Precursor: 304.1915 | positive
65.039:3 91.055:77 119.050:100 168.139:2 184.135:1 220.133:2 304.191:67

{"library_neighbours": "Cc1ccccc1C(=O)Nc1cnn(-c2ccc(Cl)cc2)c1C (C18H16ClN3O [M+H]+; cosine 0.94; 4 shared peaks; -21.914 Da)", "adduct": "[M+H]+", "candidate_formulas": "C15H26FNO4 (-1.2 ppm), C18H25NO3 (+2.6 ppm), C8H23F2N7O3 (+3.9 ppm), C13H26ClN5O (+5.4 ppm), C15H29NO3S (-8.5 ppm); 12 CHNOPSFCl formulas within 10 ppm", "formula": "C18H25NO3", "smiles": "Cc1ccccc1C(=O)N(CC1CCCO1)CC1CCCO1", "instrument": "Bruker timsTOF Pro 2", "collision_energy": "stepped 20/40/60 eV", "ccs": "169.6"}
